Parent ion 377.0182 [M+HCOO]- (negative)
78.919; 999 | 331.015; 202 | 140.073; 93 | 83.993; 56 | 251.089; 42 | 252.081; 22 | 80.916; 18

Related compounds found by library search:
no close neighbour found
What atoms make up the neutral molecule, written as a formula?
C12H17BrN2O2S
Neutral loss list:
CH2O2 (formic acid from the adduct) to 331.015
Elucidated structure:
CC(CO)(NC(=O)NCc1ccc(Br)s1)C1CC1
MS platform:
Bruker timsTOF Pro 2
Collision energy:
20/40/60 eV combined
CCS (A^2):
179.9
